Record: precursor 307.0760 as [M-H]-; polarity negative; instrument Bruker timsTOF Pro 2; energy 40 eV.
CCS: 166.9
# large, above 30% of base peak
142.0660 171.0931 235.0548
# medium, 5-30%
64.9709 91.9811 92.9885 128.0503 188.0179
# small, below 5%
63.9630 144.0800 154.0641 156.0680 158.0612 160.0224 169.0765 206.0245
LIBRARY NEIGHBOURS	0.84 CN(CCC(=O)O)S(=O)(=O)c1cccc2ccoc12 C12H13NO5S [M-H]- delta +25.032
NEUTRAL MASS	308.0831
CANDIDATE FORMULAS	C14H16N2O4S (+0.6 ppm), C15H9FN6O (+3.5 ppm), C11H17ClF4O3 (+9.9 ppm); 64 CHNOPSFCl formulas within 10 ppm
FORMULA	C14H16N2O4S
PRECURSOR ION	C14H15N2O4S-
SMILES	c1cnc2c(S(=O)(=O)N(C)CCC(=O)O)c(C)ccc2c1
